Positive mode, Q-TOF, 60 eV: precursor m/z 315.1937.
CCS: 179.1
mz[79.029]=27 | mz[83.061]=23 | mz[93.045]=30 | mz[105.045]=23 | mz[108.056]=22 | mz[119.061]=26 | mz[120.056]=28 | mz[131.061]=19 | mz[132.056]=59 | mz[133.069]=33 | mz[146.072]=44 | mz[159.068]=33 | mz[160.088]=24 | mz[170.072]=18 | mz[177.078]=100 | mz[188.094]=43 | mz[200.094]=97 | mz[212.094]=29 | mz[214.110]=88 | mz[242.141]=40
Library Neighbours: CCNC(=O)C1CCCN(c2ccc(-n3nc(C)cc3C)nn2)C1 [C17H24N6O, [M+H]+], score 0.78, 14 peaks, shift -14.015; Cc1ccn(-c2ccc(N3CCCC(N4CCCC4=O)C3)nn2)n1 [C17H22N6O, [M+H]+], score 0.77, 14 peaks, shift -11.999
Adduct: [M+H]+
Neutral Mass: 314.1855
Candidate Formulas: C16H22N6O (+2.9 ppm), C18H28F2S (-4.9 ppm), C20H26O3 (-5.6 ppm), C12H28ClFN4O2 (-6.6 ppm), C15H29F3OS (-8.6 ppm); 23 CHNOPSFCl formulas within 10 ppm
Formula: C16H22N6O
Smiles: CCNC(=O)C1CCCN(c2ccc(-n3ccc(C)n3)nn2)C1
Name: N-ethyl-1-[6-(3-methyl-1H-pyrazol-1-yl)pyridazin-3-yl]piperidine-3-carboxamide
